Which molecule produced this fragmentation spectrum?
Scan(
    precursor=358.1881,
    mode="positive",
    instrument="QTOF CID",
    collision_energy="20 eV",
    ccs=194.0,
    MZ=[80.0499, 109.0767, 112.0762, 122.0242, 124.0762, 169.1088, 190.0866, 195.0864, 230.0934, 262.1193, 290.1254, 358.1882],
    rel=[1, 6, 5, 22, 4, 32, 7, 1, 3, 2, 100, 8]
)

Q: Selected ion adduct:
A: [M+H]+
Q: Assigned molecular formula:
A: C18H23N5O3
Q: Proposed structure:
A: COC1CN(C(=O)c2ccc(OC3CCCC3)nc2)CC1c1c[nH]nn1
